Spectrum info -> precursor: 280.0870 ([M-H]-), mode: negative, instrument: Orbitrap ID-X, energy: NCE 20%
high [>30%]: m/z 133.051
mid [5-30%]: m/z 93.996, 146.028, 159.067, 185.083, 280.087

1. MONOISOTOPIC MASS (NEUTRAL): 281.0946
2. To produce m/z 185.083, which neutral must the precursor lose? CH5NO2S
3. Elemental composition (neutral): C11H15N5O2S
4. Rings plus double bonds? 7
5. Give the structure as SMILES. CS(=O)(=O)NC1CC(Nc2ncnc3[nH]ccc23)C1
